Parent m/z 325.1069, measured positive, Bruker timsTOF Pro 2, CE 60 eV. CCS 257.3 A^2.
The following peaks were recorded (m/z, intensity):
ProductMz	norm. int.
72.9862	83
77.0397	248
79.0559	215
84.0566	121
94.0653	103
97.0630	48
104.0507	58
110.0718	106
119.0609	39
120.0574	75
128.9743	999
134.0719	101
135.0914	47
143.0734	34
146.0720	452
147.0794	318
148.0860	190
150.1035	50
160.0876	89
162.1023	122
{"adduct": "[M+H]+", "formula": "C14H17ClN4O3", "smiles": "Cn1cnnc1C1CC(O)C(CNC(=O)c2ccc(Cl)o2)C1"}
